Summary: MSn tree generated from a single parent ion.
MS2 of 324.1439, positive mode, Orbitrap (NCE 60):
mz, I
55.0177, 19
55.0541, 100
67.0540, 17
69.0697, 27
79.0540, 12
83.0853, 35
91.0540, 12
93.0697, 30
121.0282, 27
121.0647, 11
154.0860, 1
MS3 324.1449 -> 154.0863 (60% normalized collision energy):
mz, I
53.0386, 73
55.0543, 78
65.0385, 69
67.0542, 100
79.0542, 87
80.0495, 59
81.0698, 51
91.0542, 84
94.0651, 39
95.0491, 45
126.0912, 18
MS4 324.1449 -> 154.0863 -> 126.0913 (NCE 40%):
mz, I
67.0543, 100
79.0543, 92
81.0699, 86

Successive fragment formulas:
C16H22NO6+ -(C8H10O4)-> C8H12NO2+ -(CO)-> C7H12NO+
ADDUCT: [M+H]+
FORMULA: C16H21NO6
SMILES: COC(=O)c1ccc(OC(=O)CCCCCCC(=O)NO)cc1
NAME: Remetinostat
